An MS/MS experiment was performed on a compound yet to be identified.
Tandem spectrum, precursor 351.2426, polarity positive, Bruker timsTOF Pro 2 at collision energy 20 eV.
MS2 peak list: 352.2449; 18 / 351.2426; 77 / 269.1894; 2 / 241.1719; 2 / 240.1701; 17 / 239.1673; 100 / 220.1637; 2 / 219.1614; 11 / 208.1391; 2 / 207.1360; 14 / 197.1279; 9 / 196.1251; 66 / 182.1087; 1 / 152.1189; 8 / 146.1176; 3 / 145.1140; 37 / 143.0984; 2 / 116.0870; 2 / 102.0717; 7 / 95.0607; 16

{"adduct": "[M+H]+", "formula": "C16H27FN8", "smiles": "CCCn1nnnc1CN(C)CC1CC(F)CN1Cc1ccnn1C"}
